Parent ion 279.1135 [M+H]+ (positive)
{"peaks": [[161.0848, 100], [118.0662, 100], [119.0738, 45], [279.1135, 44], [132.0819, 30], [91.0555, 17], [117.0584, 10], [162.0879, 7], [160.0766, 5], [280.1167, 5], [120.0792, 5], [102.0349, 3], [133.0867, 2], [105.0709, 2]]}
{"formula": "C17H14N2O2", "fragments": "161.0848 C10H11NO+; 132.0819 C9H10N+; 119.0738 C8H9N+; 118.0662 C8H8N+; 91.0555 C7H7+", "diagnostic_ions": "91.0555 = benzyl/tropylium", "smiles": "N#Cc1ccc(OCC(=O)N2CCc3ccccc32)cc1", "instrument": "Bruker timsTOF Pro 2", "collision_energy": "stepped 20/40/60 eV", "ccs": "171.3"}
